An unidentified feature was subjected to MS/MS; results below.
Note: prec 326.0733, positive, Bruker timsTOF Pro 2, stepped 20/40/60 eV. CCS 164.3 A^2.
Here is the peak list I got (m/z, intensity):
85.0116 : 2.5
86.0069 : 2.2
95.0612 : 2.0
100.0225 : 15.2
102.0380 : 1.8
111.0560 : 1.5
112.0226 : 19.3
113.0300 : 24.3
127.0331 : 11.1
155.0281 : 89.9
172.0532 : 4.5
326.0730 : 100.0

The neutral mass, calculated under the [M+H]+ assumption, is 326.0733 - 1.0073 = 325.0660 Da.
formula_candidates=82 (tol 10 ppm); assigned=C14H16ClN3O2S; error=+2.6 ppm; rdbe=8
My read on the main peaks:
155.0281 C6H7N2OS+, loss of C8H10ClNO
127.0331 C5H7N2S+, loss of C9H10ClNO2
113.0300 C5H7NS+, loss of C9H10ClN2O2
112.0226 C5H6NS+, loss of C9H11ClN2O2
100.0225 C4H6NS+, loss of C10H11ClN2O2
Annotated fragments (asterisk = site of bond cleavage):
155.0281 *C(=O)NCc1scnc1C
127.0331 *NCc1scnc1C
113.0300 *Cc1scnc1C
112.0226 *Cc1scnc1C
In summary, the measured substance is Cc1ncsc1CNC(=O)NCCOc1ccc(Cl)cc1, of composition C14H16ClN3O2S.
